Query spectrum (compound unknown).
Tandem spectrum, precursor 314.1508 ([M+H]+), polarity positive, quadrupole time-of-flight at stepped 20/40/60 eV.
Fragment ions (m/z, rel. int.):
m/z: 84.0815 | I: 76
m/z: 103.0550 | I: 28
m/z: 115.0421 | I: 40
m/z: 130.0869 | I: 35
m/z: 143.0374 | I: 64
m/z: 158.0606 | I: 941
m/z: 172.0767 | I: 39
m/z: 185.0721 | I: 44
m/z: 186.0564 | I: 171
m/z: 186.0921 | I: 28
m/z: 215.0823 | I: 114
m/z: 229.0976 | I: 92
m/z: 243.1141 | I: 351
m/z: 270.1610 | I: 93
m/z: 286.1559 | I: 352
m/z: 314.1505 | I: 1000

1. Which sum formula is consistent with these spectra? C17H19N3O3
2. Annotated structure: COc1ccc2nc(C(=O)N3CCCNC(=O)C3C)ccc2c1
3. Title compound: 4-(6-methoxyquinoline-2-carbonyl)-3-methyl-1,4-diazepan-2-one
